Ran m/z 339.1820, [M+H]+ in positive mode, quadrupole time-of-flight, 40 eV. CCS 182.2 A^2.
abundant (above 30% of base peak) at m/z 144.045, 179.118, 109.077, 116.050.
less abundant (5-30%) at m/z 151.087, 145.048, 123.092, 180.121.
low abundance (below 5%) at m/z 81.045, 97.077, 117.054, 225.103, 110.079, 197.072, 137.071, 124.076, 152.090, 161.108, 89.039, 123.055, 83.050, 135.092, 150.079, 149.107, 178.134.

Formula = C19H22N4O2
Fragments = 179.118 C10H15N2O+, 144.045 C9H6NO+, 109.077 C6H9N2+
Groups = amide; benzene ring; indole; pyrazole
Smiles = CCn1cc(C2OCCCC2NC(=O)c2cccc3cc[nH]c23)cn1
Name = N-[(2R,3S)-2-(1-ethyl-1H-pyrazol-4-yl)oxan-3-yl]-1H-indole-7-carboxamide
